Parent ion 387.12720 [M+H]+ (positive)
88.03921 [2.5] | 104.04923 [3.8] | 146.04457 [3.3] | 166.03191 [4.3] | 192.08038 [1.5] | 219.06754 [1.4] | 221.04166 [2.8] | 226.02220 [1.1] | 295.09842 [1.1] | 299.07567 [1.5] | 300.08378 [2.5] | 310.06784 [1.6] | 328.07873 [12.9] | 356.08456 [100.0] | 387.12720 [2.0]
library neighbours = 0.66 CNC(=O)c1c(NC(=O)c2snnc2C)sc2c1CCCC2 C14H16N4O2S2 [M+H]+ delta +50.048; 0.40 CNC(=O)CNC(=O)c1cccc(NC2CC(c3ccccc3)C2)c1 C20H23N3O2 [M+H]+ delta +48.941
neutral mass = 386.1201
candidate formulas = C21H20ClFN2O2 (+0.5 ppm), C22H18N4OS (-0.5 ppm), C14H22N6O3S2 (+1.1 ppm), C13H24ClFN4O4S (+2.2 ppm), C12H19N8O5P (-4.3 ppm); 76 CHNOPSFCl formulas within 5 ppm
formula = C22H18N4OS
fragments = 356.08456 C21H14N3OS+; 166.03191 C8H8NOS+; 104.04923 C7H6N+
class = Thioethers / Aryl thioethers
smiles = CNC(=O)c1ccccc1Sc1ccc2c(C=Cc3ccccn3)n[nH]c2c1
name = Axitinib
instrument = Orbitrap ID-X
collision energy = NCE 30%
